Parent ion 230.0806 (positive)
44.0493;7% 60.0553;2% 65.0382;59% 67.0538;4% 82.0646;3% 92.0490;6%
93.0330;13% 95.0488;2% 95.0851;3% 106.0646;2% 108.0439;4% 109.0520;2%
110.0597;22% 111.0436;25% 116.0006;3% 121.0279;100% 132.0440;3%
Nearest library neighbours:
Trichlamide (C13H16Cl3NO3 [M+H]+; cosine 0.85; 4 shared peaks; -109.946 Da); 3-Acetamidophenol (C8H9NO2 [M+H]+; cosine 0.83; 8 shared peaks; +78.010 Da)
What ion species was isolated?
[M+H]+
What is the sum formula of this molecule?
C13H11NO3
State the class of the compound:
Benzenoids > Benzene and substituted derivatives > Anilides
Compound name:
osalmid
Give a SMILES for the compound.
Oc1ccc(NC(=O)c2ccccc2O)cc1
Which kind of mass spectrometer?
Orbitrap ID-X
Energy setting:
60% (normalized)
